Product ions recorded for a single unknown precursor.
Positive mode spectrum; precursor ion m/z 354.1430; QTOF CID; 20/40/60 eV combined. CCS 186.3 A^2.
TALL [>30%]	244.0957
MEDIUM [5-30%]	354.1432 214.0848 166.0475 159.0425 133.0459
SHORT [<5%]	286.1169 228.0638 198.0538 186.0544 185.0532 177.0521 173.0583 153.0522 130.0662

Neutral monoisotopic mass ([M+H]+): 354.1430 - 1.0073 = 353.1357 Da
Accurate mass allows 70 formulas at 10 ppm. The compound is C17H18F3N3O2 (+1.7 ppm, 9 rings plus double bonds).
Interpreting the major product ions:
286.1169 C13H15F3N3O+, loss of C4H4O
244.0957 C12H13F3NO+, loss of C5H6N2O
214.0848 C11H11F3N+, loss of C6H8N2O2
173.0583 C9H8F3+, loss of C8H11N3O2
159.0425 C8H6F3+, loss of C9H13N3O2
Cleavage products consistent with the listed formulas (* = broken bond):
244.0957 *CN1CCOC(c2cccc(C(F)(F)F)c2)C1
173.0583 *CC(*)c1cccc(C(F)(F)F)c1
159.0425 *C(*)c1cccc(C(F)(F)F)c1
ID: FC(F)(F)c1cccc(C2CN(Cc3noc(C4CC4)n3)CCO2)c1  FORMULA: C17H18F3N3O2
